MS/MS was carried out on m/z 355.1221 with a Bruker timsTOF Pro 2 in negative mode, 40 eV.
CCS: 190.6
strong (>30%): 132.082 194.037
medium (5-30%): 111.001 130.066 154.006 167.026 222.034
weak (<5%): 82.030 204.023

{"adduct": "[M-H]-", "neutral_mass": "356.1292", "candidate_formulas": "C20H21ClN2O2 (+0.6 ppm), C15H18F2N4O4 (-0.7 ppm), C18H17FN4O3 (+2.5 ppm), C16H16F4N4O (+9.4 ppm); 79 CHNOPSFCl formulas within 10 ppm", "formula": "C20H21ClN2O2", "smiles": "O=C(CCCNC(=O)c1ccc(Cl)cc1)Nc1ccc2c(c1)CCC2"}
